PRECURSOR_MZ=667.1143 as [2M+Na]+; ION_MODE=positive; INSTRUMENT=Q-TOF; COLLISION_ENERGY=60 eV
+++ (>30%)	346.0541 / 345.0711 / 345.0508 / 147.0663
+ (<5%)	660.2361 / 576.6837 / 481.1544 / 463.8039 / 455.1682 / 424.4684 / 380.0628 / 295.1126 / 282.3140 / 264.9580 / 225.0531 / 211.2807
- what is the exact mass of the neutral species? 322.0623
- Best-fit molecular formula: C14H14N2O5S
- Can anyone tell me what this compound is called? methyl 3-{3-[(furan-2-yl)formamido]propanamido}thiophene-2-carboxylate
- What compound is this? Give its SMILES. c1coc(C(=O)NCCC(=O)Nc2ccsc2C(=O)OC)c1
